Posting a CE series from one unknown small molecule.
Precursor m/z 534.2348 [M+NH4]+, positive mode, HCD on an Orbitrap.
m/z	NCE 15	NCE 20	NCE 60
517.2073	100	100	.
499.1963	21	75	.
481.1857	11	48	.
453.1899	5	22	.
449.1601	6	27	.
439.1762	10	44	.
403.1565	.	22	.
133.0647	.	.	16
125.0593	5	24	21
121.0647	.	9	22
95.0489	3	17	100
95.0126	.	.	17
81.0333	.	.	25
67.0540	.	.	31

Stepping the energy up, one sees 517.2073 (C27H33O10+) lose its lead to 95.0489 (C6H7O+).
Candidate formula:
C27H32O10
npclassifier:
Terpenoids / Triterpenoids
Tentative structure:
COC(=O)C(O)C1C2(C)CC3(O)C(C(=O)C2O)C24OC25CC(=O)OC(c2ccoc2)C5(C)CCC4C13C
Reported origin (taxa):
Khaya senegalensis, Khaya ivorensis, Khaya grandifoliola
